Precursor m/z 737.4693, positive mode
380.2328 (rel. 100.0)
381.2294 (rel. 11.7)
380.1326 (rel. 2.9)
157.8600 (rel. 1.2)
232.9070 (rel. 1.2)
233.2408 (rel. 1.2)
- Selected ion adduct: [2M+Na]+
- Write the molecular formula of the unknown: C21H31N3O2
- MS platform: Bruker timsTOF Pro 2
- Collision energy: 60 eV
- CCS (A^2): 274.4
